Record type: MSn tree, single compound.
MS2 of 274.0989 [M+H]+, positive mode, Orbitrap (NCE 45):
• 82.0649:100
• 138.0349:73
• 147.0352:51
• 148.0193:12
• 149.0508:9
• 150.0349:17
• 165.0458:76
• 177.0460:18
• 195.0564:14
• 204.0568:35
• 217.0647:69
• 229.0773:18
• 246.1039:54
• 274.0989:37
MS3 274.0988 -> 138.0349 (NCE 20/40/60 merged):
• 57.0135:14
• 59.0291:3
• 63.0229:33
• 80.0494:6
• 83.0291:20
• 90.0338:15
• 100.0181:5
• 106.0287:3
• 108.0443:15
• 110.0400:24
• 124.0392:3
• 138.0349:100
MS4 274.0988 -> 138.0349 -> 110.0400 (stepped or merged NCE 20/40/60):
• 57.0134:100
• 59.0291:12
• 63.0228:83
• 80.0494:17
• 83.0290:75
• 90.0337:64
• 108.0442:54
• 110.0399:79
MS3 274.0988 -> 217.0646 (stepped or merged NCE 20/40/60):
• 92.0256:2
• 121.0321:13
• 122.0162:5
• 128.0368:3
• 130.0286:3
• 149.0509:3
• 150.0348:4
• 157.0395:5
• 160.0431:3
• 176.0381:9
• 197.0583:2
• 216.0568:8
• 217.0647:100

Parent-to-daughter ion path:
C14H13FN3O2+ -(C3H5O)-> C11H8FN3O+
Which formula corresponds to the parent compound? C14H12FN3O2
Give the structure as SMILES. CCCc1nc(-c2nc3cccc(F)c3c(=O)[nH]2)co1
